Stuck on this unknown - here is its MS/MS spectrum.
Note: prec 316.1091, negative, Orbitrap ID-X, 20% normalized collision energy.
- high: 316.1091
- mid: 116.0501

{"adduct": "[M-H]-", "neutral_mass": "317.1164", "formula": "C19H15N3O2", "rdbe": "14", "smiles": "O=C(NCc1ccc(-c2ccoc2)nc1)c1c[nH]c2ccccc12"}
